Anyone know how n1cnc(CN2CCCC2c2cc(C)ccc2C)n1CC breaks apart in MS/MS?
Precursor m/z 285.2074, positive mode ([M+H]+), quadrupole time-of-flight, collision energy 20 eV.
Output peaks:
tall (>30%) at m/z 188.1442 [C13H18N+].
medium (5-30%) at m/z 119.0860 [C9H11+],159.1174 [C12H15+],171.1174 [C13H15+],285.2083 [C17H25N4+].
short (<5%) at m/z 98.0720 [C4H8N3+].
